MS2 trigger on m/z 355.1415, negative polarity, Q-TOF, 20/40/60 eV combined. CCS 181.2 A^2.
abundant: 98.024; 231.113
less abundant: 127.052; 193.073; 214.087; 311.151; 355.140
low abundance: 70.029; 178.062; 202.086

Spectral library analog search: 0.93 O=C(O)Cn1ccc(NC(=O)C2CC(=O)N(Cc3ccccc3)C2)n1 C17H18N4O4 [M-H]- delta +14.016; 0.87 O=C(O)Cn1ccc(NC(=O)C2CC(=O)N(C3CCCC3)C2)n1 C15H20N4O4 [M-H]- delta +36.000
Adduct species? [M-H]-
Suggest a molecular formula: C18H20N4O4
Structure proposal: CC(c1ccccc1)N1CC(C(=O)Nc2ccn(CC(=O)O)n2)CC1=O
